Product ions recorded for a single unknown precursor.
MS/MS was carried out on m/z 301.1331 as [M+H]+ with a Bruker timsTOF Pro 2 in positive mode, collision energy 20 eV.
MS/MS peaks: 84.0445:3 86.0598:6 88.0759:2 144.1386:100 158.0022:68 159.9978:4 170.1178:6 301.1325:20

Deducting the [M+H]+ adduct from the precursor gives 301.1331 - 1.0073 = 300.1258 Da.
formula_candidates=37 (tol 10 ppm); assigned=C12H20N4O3S; error=+0.7 ppm; rdbe=5
Main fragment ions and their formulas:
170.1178 C9H16NO2+, loss of C3H5N3OS
158.0022 C4H4N3O2S+, loss of C8H17NO
144.1386 C8H18NO+, loss of C4H3N3O2S
86.0598 C4H8NO+, loss of C8H13N3O2S
84.0445 C4H6NO+, loss of C8H15N3O2S
The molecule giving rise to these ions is COc1nnc(NC(=O)N2CCCOC(C(C)C)C2)s1 (C12H20N4O3S).
Isomeric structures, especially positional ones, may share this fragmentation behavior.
